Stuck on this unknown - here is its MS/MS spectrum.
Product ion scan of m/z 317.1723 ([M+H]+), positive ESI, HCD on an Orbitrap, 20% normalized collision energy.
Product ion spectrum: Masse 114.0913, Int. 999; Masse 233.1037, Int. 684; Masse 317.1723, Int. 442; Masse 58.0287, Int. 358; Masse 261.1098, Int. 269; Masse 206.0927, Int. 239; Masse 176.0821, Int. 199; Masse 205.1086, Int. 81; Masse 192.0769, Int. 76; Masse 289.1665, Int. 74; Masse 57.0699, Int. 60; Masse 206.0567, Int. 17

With [M+H]+ as the ion type, we get M = 317.1723 - 1.0073 = 316.1650.
Within 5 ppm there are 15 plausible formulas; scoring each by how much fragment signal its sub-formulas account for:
C15H20N6O2 +0.8 ppm, 99%
C15H28N2OS2 +2.3 ppm, 83%
C12H21FN6O3 -2.8 ppm, 46%
C14H25ClN4O2 -5.0 ppm, 47%
For C15H20N6O2, m/z 176.0821 corresponds to C9H10N3O+; C15H28N2OS2 offers no such fragment.
Selected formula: C15H20N6O2 (error +0.8 ppm, RDBE 9).
Consistent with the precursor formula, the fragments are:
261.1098 C11H13N6O2+, loss of butene (C4H8)
192.0769 C9H10N3O2+, loss of C6H11N3
176.0821 C9H10N3O+, loss of C6H11N3O
58.0287 C2H4NO+, loss of C13H17N5O
57.0699 C4H9+, loss of C11H12N6O2; butyl cation
Fragment-to-structure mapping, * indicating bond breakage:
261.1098 *n1cc(C(=O)Nc2cc(C(=O)N(C)C)ccn2)nn1
192.0769 *C(=O)Nc1cc(C(=O)N(C)C)ccn1
57.0699 *C(C)(C)C
Annotation: CN(C)C(=O)c1ccnc(NC(=O)c2cn(C(C)(C)C)nn2)c1, C15H20N6O2
